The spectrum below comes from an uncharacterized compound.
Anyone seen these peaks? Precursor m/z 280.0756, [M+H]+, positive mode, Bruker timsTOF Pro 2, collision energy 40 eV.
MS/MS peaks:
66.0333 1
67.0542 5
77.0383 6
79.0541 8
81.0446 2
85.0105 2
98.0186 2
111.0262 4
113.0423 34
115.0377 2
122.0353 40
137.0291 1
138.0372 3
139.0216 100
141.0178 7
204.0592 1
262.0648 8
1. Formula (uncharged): C12H13N3O3S
2. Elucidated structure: Cc1cc(C(=O)Nc2ccn(CC(=O)O)n2)sc1C
